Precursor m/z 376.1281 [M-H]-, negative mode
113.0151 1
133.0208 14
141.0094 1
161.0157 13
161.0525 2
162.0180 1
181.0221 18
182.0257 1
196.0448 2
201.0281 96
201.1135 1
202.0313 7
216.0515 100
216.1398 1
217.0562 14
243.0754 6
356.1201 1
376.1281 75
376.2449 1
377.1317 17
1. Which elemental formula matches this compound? C19H18F3N3O2
2. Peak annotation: 216.0515 C9H7F3N2O-, 201.0281 C8H4F3N2O-, 181.0221 C8H3F2N2O-
3. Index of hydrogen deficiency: 11
4. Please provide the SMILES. C1CN(c2ccccc2)C(=O)C1Nc1ccc(NC(C)=O)cc1C(F)(F)F
5. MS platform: Bruker timsTOF Pro 2
6. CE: stepped 20/40/60 eV
7. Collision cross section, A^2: 190.5
